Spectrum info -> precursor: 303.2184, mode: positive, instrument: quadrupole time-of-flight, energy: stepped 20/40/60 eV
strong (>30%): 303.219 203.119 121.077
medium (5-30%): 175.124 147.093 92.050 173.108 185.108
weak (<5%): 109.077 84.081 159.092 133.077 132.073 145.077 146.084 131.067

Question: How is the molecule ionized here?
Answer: [M+H]+
Question: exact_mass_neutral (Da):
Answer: 302.2107
Question: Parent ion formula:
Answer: C17H27N4O+
Question: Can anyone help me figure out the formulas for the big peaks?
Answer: 203.119 C12H15N2O+; 185.108 C12H13N2+; 175.124 C11H15N2+; 173.108 C11H13N2+; 147.093 C9H11N2+; 121.077 C7H9N2+; 109.077 C6H9N2+; 92.050 C6H6N+
Question: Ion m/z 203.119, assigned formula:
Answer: C12H15N2O+
Question: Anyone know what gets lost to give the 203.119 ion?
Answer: C5H12N2
Question: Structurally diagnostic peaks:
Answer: 84.081 = tetrahydropyridinium (piperidine type)
Question: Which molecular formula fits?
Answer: C17H26N4O
Question: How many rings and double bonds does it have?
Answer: 7
Question: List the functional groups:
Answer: amide; primary amine; aniline nitrogen; pyridine; piperidine
Question: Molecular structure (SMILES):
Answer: Cc1ccc(N2CCC(C(=O)N3CCCC(N)C3)CC2)nc1
